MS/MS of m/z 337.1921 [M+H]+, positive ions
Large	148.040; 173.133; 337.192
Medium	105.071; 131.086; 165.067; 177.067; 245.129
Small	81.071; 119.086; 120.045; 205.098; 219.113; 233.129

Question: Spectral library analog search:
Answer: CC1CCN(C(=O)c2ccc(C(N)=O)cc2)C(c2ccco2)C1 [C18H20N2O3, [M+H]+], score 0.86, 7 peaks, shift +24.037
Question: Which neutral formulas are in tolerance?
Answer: C16H27F3N2S (+0.4 ppm), C21H24N2O2 (+3.1 ppm), C16H30FO4P (-5.2 ppm), C16H24F4N2O (+7.0 ppm), C15H29ClN2O4 (+9.6 ppm); 30 CHNOPSFCl formulas within 10 ppm
Question: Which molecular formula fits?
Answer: C21H24N2O2
Question: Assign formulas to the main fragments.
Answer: 245.129 C14H17N2O2+; 173.133 C13H17+; 165.067 C8H9N2O2+; 148.040 C8H6NO2+; 105.071 C8H9+
Question: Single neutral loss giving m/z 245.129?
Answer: C7H8
Question: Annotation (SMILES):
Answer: Cc1ccc(C2C(C)CCCN2C(=O)c2cccc(C(N)=O)c2)cc1
Question: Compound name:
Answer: 3-[3-methyl-2-(4-methylphenyl)piperidine-1-carbonyl]benzamide
Question: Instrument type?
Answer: Bruker timsTOF Pro 2
Question: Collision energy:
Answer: 20 eV
Question: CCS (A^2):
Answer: 186.1
